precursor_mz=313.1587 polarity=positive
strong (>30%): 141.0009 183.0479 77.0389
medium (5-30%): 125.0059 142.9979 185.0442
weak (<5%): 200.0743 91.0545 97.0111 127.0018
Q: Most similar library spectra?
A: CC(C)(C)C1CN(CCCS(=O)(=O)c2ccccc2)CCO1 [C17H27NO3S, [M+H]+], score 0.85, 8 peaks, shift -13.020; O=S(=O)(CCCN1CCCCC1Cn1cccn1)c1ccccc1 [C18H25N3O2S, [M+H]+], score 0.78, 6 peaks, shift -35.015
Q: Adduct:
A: [M+H]+
Q: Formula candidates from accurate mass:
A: C15H24N2O3S (+2.1 ppm), C13H26FO5P (+4.0 ppm), C15H21FN2O4 (+9.3 ppm); 35 CHNOPSFCl formulas within 10 ppm
Q: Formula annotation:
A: C15H24N2O3S
Q: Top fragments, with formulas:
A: 200.0743 C9H14NO2S+, 183.0479 C9H11O2S+, 141.0009 C6H5O2S+, 125.0059 C6H5OS+, 77.0389 C6H5+
Q: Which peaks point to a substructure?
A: 77.0389 = phenyl
Q: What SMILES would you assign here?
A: c1ccccc1S(=O)(=O)CCCNC(=O)NC(C)C(C)C
Q: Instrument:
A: Bruker timsTOF Pro 2
Q: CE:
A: 40 eV
Q: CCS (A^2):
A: 175.3
